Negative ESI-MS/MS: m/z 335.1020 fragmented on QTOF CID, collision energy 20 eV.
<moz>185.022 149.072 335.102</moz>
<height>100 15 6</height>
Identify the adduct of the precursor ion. [M-H]-
What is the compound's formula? C17H15F3N2O2
Proposed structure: FC(F)(F)c1ccc(CC(=O)N2CC(C)Oc3ncccc32)cc1
